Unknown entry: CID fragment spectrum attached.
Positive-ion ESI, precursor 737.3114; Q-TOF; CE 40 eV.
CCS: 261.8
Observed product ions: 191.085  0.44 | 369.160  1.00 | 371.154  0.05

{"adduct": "[2M+H]+", "formula": "C16H24N4O4S", "smiles": "CNC(=O)c1cccc(NC(=O)CN2CCCN(S(C)(=O)=O)CC2)c1", "name": "3-[2-(4-methanesulfonyl-1,4-diazepan-1-yl)acetamido]-N-methylbenzamide"}
